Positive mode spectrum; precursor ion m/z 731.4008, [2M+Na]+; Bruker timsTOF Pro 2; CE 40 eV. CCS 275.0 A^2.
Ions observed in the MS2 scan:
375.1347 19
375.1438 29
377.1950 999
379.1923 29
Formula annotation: C20H26N4O2
The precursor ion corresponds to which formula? C40H52N8NaO4+
